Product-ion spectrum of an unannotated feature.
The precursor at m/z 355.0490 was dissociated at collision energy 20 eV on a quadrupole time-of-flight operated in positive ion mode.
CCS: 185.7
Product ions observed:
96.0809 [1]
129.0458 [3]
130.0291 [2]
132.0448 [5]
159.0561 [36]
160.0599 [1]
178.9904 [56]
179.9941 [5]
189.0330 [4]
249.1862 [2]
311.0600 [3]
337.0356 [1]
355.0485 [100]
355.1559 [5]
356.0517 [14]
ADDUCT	[M+H-H2O]+
FORMULA	C18H13ClN2O5
SMILES	NC(=O)c1ccccc1NC(=O)COC(=O)c1cc2cc(Cl)ccc2o1
NAME	[(2-carbamoylphenyl)carbamoyl]methyl 5-chloro-1-benzofuran-2-carboxylate
